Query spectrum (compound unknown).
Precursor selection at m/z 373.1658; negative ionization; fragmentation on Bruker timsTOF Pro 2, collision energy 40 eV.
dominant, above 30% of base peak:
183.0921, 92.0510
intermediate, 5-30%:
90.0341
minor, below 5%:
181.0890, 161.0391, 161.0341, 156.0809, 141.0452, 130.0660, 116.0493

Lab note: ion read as [M-H]-, so M = 373.1658 + 1.0073 = 374.1731 Da.
Taking C22H22N4O2 from the 81 candidates at 10 ppm (-3.2 ppm error, RDBE 14).
Fragment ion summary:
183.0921 C12H11N2-, loss of C10H10N2O2
92.0510 C6H6N-, loss of C16H15N3O2
90.0341 C6H4N-, loss of C16H17N3O2
Conclusion: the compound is CN1CCOc2ccc(NC(=O)c3cnn(-c4ccccc4)c3C3CC3)cc21, formula C22H22N4O2.
